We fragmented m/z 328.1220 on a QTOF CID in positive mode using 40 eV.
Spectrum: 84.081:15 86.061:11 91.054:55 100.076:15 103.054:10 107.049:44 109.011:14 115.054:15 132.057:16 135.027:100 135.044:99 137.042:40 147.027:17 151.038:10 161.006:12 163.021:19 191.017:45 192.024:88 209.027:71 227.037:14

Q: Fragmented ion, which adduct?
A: [M+H]+
Q: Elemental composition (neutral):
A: C15H21NO5S
Q: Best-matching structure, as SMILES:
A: CC(C)c1ccc(C(=O)O)cc1S(=O)(=O)N1CCC(O)C1C
